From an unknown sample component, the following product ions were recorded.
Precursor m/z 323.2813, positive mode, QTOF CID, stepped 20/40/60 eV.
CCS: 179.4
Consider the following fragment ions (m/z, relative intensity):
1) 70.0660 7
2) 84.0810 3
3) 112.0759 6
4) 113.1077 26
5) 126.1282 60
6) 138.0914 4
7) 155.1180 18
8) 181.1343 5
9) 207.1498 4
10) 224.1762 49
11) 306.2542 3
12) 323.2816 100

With [M+H]+ as the ion type, we get M = 323.2813 - 1.0073 = 322.2740.
3 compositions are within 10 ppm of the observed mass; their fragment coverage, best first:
C18H34N4O +2.4 ppm, 96%
C11H31FN10 +7.2 ppm, 49%
C15H35FN4O2 -1.2 ppm, 0%
Of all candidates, C18H34N4O explains the product ions best (+2.4 ppm, RDBE 4).
Candidate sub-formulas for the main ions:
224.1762 C12H22N3O+, loss of C6H13N
181.1343 C10H17N2O+, loss of C8H18N2
155.1180 C8H15N2O+, loss of C10H20N2
126.1282 C8H16N+, loss of C10H19N3O
113.1077 C6H13N2+, loss of C12H22N2O
112.0759 C6H10NO+, loss of C12H25N3
70.0660 C4H8N+, loss of C14H27N3O; pyrrolinium (proline/pyrrolidine immonium)
Proposed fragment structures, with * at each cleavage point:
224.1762 *CCN1CCN(C(=O)CC2(N)CCC2)CC1
126.1282 *CCN1C(C)CCC1C
113.1077 *CCN1CCN(*)CC1
112.0759 *C(=O)CC1(N)CCC1
Conclusion: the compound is CC1CCC(C)N1CCN1CCN(C(=O)CC2(N)CCC2)CC1, formula C18H34N4O.
